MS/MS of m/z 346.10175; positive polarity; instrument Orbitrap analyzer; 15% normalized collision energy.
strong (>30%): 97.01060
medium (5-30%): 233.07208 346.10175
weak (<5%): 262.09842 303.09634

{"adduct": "[M+H]+", "neutral_mass": "345.0947", "formula": "C17H16FN3O2S", "fragments": "262.09842 C13H13FN3O2+, 233.07208 C12H10FN2O2+, 97.01060 C5H5S+", "groups": "amide, benzene ring, thiophene, pyrazole, aryl fluoride", "smiles": "CCOc1cn(-c2ccc(F)cc2)nc1C(=O)NCc1cccs1"}
